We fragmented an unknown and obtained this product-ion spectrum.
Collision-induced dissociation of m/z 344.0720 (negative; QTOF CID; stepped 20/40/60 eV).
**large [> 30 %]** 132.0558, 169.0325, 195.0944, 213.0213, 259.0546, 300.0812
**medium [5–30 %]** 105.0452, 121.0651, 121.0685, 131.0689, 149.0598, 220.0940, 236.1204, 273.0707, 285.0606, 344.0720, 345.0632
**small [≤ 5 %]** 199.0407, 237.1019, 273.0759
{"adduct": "[M-H]-", "formula": "C16H15N3O4S", "groups": "carboxylic acid; nitrile; sulfonamide; benzene ring; pyridine", "smiles": "Cc1cc(S(=O)(=O)NCc2ccc(C#N)cn2)cc(C(=O)O)c1C"}
